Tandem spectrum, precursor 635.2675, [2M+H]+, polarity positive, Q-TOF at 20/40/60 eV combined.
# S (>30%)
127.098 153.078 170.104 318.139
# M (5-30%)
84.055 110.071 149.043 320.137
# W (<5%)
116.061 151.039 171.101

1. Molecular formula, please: C15H19N5OS
2. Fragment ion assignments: 318.139 C15H20N5OS+; 170.104 C6H12N5O+; 153.078 C6H9N4O+; 149.043 C9H9S+; 127.098 C5H11N4+; 110.071 C5H8N3+; 84.055 C3H6N3+
3. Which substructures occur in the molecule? urea; thioether; benzene ring
4. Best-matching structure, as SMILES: CC(NC(=O)NC1CCSc2ccccc21)c1nncn1C
5. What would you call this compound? 1-(3,4-dihydro-2H-1-benzothiopyran-4-yl)-3-[1-(4-methyl-4H-1,2,4-triazol-3-yl)ethyl]urea
